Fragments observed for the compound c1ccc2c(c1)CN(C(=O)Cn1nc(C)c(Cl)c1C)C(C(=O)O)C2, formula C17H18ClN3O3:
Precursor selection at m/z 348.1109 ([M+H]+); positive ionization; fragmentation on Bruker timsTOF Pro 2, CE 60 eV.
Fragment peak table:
|| mz || height % || ion ||
|| 143.0375 || 100 || C6H8ClN2+ ||
|| 130.0656 || 42 || C9H8N+ ||
|| 132.0814 || 25 || C9H10N+ ||
|| 116.0268 || 19 ||  ||
|| 102.0111 || 18 ||  ||
|| 80.0504 || 15 || C5H6N+ ||
|| 77.0395 || 15 || C6H5+ ||
|| 81.0579 || 13 ||  ||
